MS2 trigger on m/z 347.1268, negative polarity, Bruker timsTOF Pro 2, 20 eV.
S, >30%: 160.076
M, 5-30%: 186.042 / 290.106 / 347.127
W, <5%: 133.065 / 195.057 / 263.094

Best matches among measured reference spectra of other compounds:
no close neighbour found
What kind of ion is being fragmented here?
[M-H]-
Formulas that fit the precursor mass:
C13H19F3N6S (-0.9 ppm), C18H16N6O2 (+1.7 ppm), C13H26ClFO7 (-3.0 ppm), C17H21ClN4O2 (-3.5 ppm), C20H22F2OS (-5.4 ppm); 83 CHNOPSFCl formulas within 10 ppm
What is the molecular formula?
C18H16N6O2
Formula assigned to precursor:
C18H15N6O2-
Structure, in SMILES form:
CN(Cc1cc2ccccc2o1)C(=O)Nc1cnn(-c2ncccn2)c1
